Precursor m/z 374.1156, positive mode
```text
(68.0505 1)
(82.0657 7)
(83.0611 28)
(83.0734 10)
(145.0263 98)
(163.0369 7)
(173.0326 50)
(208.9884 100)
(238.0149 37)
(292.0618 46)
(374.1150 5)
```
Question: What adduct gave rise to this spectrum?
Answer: [M+H]+
Question: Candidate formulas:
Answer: C19H20NO5P (+1.1 ppm), C16H18F3N3O2S (+3.1 ppm), C21H18F3NS (-7.7 ppm), C14H17F6N3S (+9.6 ppm); 114 CHNOPSFCl formulas within 10 ppm
Question: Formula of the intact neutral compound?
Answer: C16H18F3N3O2S
Question: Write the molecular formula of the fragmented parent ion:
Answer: C16H19F3N3O2S+
Question: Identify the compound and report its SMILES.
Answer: Cc1cncn1C1CCN(S(=O)(=O)c2ccc(C(F)(F)F)cc2)CC1
Question: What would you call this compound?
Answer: 4-(5-methyl-1H-imidazol-1-yl)-1-[4-(trifluoromethyl)benzenesulfonyl]piperidine
Question: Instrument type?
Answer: Bruker timsTOF Pro 2
Question: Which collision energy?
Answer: 40 eV
Question: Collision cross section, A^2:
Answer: 187.4
